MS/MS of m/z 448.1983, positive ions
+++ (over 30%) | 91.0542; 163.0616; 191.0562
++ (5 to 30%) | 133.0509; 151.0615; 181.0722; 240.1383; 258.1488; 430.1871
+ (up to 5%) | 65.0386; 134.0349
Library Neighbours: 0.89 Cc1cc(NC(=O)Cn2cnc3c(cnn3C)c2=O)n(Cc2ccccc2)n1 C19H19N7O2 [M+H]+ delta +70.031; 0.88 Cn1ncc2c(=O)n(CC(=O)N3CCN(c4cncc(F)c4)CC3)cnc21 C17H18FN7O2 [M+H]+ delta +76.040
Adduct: [M+H]+
Candidate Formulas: C16H27ClFN9O3 (+0.2 ppm), C15H27FN9O4P (+0.6 ppm), C21H34FNO4S2 (-0.7 ppm), C24H25N5O4 (+0.8 ppm), C17H31ClN7O3P (-1.0 ppm); 78 CHNOPSFCl formulas within 5 ppm
Formula: C24H25N5O4
Fragments: 430.1871 C24H24N5O3+, 258.1488 C16H20NO2+, 240.1383 C16H18NO+, 191.0562 C8H7N4O2+, 163.0616 C7H7N4O+, 151.0615 C6H7N4O+, 133.0509 C6H5N4+, 91.0542 C7H7+
Smiles: COc1cccc(C(O)CN(Cc2ccccc2)C(=O)Cn2cnc3c(cnn3C)c2=O)c1
Instrument: Orbitrap ID-X
Collision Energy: NCE 15/20/60 merged
